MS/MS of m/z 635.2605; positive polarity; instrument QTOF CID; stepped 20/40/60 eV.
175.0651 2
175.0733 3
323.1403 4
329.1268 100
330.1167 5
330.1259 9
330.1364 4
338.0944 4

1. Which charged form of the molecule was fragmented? [2M+Na]+
2. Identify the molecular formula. C19H18N2O2
3. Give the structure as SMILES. O=C(c1cccc2cc[nH]c12)N1CCc2ccccc2C1CO
